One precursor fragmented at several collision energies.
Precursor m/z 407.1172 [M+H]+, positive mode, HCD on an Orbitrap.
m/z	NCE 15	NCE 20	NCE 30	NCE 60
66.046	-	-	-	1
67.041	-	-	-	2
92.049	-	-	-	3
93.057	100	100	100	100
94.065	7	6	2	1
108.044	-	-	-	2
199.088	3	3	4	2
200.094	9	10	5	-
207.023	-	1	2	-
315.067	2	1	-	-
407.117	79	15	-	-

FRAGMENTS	93.057 C6H7N+
FORMULA	C21H18N4O3S
SMILES	O=S(=O)(Nc1ccc(OCc2ccncc2)cc1)c1cnn(-c2ccccc2)c1
NAME	1-phenyl-N-{4-[(pyridin-4-yl)methoxy]phenyl}-1H-pyrazole-4-sulfonamide
